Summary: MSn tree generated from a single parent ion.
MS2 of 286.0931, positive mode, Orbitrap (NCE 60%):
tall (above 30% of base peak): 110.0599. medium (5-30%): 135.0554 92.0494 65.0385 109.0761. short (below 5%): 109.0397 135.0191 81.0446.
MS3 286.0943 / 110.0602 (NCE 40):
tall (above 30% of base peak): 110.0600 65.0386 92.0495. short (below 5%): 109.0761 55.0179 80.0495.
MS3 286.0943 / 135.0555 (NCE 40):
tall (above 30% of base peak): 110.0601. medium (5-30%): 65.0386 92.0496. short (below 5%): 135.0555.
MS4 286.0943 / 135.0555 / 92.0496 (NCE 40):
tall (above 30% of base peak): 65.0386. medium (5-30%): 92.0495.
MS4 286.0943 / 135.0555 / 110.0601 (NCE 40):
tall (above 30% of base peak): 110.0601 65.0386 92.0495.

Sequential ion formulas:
C13H12N5O3+, minus C6H5N3O2 gives C7H7N2O+, minus CHNO gives C6H6N+
{"adduct": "[M+H]+", "formula": "C13H11N5O3", "smiles": "O=C(NCc1ccccn1)Nc1nnc(-c2ccco2)o1"}
